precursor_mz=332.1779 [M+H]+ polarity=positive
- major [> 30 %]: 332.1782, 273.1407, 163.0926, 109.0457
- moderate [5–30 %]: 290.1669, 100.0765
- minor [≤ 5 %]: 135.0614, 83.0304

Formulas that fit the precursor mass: C18H22FN3O2 (+3.1 ppm), C10H26FN5O4S (+5.0 ppm), C15H26FN3O2S (-7.1 ppm); 36 CHNOPSFCl formulas within 10 ppm. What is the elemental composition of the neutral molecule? C18H22FN3O2. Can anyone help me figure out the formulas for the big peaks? 290.1669 C16H21FN3O+, 273.1407 C16H18FN2O+, 163.0926 C11H12F+, 109.0457 C7H6F+, 100.0765 C5H10NO+. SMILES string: CC(=O)NC(C)(C)c1noc(C2(c3ccc(F)cc3)CCCC2)n1. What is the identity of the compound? N-(2-{5-[1-(4-fluorophenyl)cyclopentyl]-1,2,4-oxadiazol-3-yl}propan-2-yl)acetamide. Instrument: Bruker timsTOF Pro 2. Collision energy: stepped 20/40/60 eV. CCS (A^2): 176.2.
